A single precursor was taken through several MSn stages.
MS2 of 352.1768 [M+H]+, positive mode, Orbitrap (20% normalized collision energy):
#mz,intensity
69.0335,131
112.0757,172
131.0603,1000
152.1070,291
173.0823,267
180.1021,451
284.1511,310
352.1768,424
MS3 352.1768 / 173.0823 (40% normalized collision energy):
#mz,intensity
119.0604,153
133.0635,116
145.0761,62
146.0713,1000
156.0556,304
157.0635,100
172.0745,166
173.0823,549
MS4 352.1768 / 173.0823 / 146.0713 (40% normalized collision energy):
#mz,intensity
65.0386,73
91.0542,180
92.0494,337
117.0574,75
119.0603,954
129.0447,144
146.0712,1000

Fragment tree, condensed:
C19H22N5O2+, minus C10H13NO2 gives C9H9N4+, minus CHN gives C8H8N3+
FORMULA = C19H21N5O2
SMILES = O=C(C1CC1)N1CCCC(c2nc(Cc3ccc4[nH]ncc4c3)no2)C1
